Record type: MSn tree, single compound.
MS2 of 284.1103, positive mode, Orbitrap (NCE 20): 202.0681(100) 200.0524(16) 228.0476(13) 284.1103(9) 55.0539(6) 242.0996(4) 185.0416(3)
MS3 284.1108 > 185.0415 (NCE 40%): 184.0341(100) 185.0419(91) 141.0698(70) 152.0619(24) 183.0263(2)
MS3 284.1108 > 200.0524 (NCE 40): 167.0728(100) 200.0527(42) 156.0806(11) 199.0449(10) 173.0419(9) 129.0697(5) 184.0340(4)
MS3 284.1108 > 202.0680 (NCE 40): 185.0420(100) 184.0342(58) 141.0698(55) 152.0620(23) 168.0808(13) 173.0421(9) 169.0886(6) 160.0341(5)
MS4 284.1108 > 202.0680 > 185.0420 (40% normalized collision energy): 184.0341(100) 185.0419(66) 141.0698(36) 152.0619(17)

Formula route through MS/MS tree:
C17H18NOS+ -(C5H9NO)-> C12H9S+
C17H18NOS+ -(C5H8O)-> C12H10NS+
C17H18NOS+ -(C5H6O)-> C12H12NS+ -(H3N)-> C12H9S+
1. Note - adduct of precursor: [M+H-H2O]+
2. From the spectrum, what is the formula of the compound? C17H19NO2S
3. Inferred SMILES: c1(C(O)CNC(=O)CC2CC2)ccc(-c2cccs2)cc1
